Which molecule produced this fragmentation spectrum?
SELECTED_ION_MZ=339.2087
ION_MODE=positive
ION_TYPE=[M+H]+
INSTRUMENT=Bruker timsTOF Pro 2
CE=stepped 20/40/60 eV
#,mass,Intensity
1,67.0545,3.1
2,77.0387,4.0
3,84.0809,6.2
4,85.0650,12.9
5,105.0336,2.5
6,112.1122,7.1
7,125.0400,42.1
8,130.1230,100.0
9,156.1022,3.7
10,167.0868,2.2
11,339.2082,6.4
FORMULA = C18H27FN2O3
SMILES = CCN(CC1CCCO1)C(=O)NCc1ccc(OC(C)C)c(F)c1
